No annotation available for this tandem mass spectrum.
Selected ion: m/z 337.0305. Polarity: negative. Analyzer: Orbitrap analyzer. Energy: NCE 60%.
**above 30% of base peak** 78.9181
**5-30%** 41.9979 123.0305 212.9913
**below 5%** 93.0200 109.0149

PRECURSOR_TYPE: [M-H]-
Elemental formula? C13H15BrN4O2
Candidate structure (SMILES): CC(C)c1ccc(OCC(=O)Nc2ncn[nH]2)c(Br)c1
Annotated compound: 2-(2-bromo-4-propan-2-ylphenoxy)-N-(1H-1,2,4-triazol-5-yl)acetamide
